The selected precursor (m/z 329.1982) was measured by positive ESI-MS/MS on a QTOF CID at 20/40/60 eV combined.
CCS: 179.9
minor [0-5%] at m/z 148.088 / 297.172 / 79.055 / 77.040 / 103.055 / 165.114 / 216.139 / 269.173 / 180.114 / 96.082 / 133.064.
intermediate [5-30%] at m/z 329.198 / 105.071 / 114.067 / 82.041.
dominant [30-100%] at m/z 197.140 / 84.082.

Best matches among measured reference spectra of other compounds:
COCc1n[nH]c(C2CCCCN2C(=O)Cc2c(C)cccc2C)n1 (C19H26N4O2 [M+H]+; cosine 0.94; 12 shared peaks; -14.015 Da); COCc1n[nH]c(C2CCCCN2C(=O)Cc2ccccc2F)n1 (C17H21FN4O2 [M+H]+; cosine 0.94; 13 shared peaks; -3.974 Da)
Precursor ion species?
[M+H]+
Formula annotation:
C18H24N4O2
What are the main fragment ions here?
297.172 C17H21N4O+; 197.140 C9H17N4O+; 148.088 C8H10N3+; 114.067 C4H8N3O+; 105.071 C8H9+; 84.082 C5H10N+; 82.041 C3H4N3+
Which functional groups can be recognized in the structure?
amide, methoxy, benzene ring, piperidine
Candidate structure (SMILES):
COCc1n[nH]c(C2CCCCN2C(=O)Cc2ccccc2C)n1
